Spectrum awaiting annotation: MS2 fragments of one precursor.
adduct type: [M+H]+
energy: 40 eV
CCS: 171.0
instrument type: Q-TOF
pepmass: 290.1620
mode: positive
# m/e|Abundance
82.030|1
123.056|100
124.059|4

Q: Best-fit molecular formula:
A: C14H19N5O2
Q: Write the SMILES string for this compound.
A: Cc1noc(C2CCN(C(=O)c3cn(C)nc3C)CC2)n1
